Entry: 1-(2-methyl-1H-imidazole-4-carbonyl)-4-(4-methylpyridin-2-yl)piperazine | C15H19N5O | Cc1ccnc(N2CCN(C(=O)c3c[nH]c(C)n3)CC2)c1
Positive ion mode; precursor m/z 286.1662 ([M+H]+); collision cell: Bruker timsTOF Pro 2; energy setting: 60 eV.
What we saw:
145.0775:7 C9H9N2+;135.0924:33 C8H11N2+;133.0759:9 C8H9N2+;118.0656:7 C8H8N+;109.0403:100 C5H5N2O+;108.0562:18 C5H6N3+;92.0495:73 C6H6N+;81.0459:48 C4H5N2+
